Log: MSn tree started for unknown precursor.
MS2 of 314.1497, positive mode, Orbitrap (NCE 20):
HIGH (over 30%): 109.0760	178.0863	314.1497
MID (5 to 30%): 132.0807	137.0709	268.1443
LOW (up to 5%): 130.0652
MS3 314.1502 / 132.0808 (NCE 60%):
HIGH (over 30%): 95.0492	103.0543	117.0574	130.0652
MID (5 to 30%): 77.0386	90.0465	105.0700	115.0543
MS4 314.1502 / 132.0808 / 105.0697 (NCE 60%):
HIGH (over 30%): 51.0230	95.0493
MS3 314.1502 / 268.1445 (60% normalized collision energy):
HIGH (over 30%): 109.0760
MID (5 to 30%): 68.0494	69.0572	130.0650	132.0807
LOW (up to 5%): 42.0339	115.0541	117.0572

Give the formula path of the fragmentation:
C17H20N3O3+, minus C8H10N2O3 gives C9H10N+, minus CHN gives C8H9+
C17H20N3O3+, minus CH2O2 gives C16H18N3O+
1. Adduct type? [M+H]+
2. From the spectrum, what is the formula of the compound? C17H19N3O3
3. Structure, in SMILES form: Cc1n[nH]c(C)c1CC(=O)N1Cc2ccccc2C(C(=O)O)C1
